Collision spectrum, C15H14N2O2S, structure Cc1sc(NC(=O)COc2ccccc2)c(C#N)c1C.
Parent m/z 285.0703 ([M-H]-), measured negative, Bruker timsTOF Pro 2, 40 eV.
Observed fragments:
tall, >30%:
93.0351 150.0260
medium, 5-30%:
124.0226
short, <5%:
81.9760 136.0240 227.0651
CCS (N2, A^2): 170.8
